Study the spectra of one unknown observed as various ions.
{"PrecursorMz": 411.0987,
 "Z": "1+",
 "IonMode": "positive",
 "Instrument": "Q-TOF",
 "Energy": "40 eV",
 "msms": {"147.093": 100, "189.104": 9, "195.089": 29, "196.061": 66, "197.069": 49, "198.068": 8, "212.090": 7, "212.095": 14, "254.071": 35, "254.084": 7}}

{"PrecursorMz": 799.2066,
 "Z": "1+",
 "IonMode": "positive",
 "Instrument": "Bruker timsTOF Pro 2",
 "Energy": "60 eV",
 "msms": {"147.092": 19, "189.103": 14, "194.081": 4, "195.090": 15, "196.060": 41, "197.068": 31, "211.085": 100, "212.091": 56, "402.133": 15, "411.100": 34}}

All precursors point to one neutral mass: 388.1095 from 411.0987 as [M+Na]+; 388.1087 from 799.2066 as [2M+Na]+.
FORMULA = C19H20N2O5S
FRAGMENTS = from the [2M+Na]+ precursor, 211.085 C11H12N2NaO+; 197.068 C10H10N2NaO+; 195.090 C11H12N2Na+; 147.092 C9H11N2+
SMILES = COC(=O)c1ccc(S(=O)(=O)N2CCCc3cccc(NC(C)=O)c32)cc1
NAME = methyl 4-[(8-acetamido-1,2,3,4-tetrahydroquinolin-1-yl)sulfonyl]benzoate
